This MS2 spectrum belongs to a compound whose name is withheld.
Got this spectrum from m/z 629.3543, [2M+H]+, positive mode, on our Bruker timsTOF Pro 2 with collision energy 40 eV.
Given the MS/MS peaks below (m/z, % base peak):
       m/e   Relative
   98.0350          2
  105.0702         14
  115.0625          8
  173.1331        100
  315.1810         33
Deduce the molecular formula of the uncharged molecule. C17H22N4O2
Putative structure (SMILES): Cc1ccccc1C1(C(=O)NCc2n[nH]c(=O)[nH]2)CCCCC1
What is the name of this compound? 1-(2-methylphenyl)-N-[(5-oxo-4,5-dihydro-1H-1,2,4-triazol-3-yl)methyl]cyclohexane-1-carboxamide
